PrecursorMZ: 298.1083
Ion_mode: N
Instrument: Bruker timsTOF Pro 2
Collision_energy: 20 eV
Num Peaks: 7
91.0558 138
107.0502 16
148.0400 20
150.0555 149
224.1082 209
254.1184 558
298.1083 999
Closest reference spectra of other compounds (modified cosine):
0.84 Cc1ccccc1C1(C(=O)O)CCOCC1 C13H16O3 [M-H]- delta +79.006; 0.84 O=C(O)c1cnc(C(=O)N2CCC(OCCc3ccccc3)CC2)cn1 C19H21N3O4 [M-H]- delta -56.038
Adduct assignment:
[M-H]-
Neutral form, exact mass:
299.1158
Elemental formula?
C17H17NO4
Interpreted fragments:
254.1184 C16H16NO2-; 224.1082 C15H14NO-; 150.0555 C8H8NO2-; 91.0558 C7H7-
Rings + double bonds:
10
Identify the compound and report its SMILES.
COc1ccc(C(=O)NCCc2cccc(C(=O)O)c2)cc1
Which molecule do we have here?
3-{2-[(4-methoxyphenyl)formamido]ethyl}benzoic acid
